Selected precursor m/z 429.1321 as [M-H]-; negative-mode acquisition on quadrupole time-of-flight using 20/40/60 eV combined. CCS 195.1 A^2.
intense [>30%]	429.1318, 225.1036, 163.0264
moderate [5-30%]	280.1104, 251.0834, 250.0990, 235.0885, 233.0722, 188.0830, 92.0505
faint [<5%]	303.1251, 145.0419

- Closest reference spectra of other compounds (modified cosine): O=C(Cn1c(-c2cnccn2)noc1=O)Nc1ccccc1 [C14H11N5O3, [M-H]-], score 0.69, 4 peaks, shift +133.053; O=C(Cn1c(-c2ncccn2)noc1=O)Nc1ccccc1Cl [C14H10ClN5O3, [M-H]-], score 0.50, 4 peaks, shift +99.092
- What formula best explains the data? C22H18N6O4
- Calculated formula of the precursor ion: C22H17N6O4-
- SMILES: O=C(Cn1c(-c2ncccn2)noc1=O)Nc1ccccc1C(=O)NCc1ccccc1
- What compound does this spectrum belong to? N-benzyl-2-{2-[5-oxo-3-(pyrimidin-2-yl)-4,5-dihydro-1,2,4-oxadiazol-4-yl]acetamido}benzamide
